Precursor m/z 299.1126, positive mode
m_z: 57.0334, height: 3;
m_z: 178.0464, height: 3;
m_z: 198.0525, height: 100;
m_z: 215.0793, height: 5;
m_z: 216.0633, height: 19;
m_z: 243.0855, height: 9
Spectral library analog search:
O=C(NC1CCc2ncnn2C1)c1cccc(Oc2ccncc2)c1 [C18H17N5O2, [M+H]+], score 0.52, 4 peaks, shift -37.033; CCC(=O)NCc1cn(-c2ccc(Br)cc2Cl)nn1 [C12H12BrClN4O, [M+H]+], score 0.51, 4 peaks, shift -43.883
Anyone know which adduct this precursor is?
[M+H]+
Which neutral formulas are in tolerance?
C12H20F2O4S (+1.0 ppm), C9H19ClN4O5 (+3.1 ppm), C11H19FO8 (-3.6 ppm), C13H13F3N4O (+4.0 ppm), C15H14N4O3 (-4.2 ppm); 21 CHNOPSFCl formulas within 5 ppm
Chemical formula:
C13H13F3N4O
Peak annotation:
243.0855 C10H10F3N4+
What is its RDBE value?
8
SMILES:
CCC(=O)NCc1cn(-c2cccc(C(F)(F)F)c2)nn1
Instrument:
Orbitrap ID-X
Energy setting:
30% (normalized)
